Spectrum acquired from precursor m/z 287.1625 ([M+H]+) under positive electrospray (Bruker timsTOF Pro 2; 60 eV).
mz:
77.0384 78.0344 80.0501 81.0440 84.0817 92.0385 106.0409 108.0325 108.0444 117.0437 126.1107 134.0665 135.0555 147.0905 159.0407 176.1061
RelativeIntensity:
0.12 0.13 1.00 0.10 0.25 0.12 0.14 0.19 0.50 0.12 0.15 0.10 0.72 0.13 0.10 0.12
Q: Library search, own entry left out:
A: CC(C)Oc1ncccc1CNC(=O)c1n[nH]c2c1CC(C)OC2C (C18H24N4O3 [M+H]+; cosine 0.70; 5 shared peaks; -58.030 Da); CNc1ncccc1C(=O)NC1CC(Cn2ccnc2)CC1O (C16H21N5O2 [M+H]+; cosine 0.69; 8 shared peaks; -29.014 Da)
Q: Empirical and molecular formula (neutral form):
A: C14H18N6O
Q: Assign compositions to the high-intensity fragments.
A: 135.0555 C7H7N2O+; 108.0444 C6H6NO+; 80.0501 C5H6N+
Q: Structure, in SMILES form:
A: C1(Cn2ccnn2)CCCN1C(=O)c1c[nH]nc1C1CC1
